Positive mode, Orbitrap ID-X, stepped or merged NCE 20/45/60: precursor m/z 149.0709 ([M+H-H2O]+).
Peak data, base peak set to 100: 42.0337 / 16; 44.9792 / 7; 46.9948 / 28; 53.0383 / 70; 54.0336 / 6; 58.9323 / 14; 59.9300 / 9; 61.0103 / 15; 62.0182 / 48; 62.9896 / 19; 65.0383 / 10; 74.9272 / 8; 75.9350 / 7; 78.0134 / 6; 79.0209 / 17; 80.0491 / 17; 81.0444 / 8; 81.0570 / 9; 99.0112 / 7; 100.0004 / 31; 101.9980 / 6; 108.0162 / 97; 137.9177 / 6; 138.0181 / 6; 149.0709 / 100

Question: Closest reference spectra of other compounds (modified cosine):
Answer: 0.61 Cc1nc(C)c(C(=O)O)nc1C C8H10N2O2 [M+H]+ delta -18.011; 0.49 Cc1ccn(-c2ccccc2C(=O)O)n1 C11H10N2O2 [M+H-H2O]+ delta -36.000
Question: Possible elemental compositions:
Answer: C8H10N2O2 (-0.2 ppm)
Question: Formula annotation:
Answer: C8H10N2O2
Question: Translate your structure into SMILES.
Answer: Cn1nc(C(=O)O)cc1C1CC1
